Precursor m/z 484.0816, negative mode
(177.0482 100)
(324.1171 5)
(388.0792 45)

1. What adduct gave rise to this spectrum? [M+HCOO]-
2. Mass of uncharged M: 439.0836
3. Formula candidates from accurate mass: C19H19F2N3O3S2 (-0.4 ppm), C30H14FNS (+0.7 ppm), C14H20ClFN5O6P (+2.3 ppm), C16H20F3N3O4S2 (-3.0 ppm); 139 CHNOPSFCl formulas within 5 ppm
4. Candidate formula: C19H19F2N3O3S2
5. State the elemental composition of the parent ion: C20H20F2N3O5S2-
6. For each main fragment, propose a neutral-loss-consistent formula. 388.0792 C18H18N3O3S2-
7. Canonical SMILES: Cc1nn(CCNC(=O)c2ccccc2S(=O)(=O)C(F)F)c(C)c1-c1ccsc1
8. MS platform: Orbitrap ID-X
9. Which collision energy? stepped or merged NCE 15/20/60
